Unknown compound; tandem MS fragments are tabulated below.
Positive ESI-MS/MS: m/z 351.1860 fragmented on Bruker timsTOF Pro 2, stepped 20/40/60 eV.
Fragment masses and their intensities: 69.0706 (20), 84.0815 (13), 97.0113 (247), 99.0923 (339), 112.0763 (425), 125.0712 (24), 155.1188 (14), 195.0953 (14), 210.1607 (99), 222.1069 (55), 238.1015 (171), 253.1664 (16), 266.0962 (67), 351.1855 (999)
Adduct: [M+H]+
Formula: C17H26N4O2S
Groups: amide; tertiary amine; urea; piperidine; piperazine; thiophene
Smiles: O=C(CN1CCN(C(=O)N2CCCCC2)CC1)NCc1cccs1
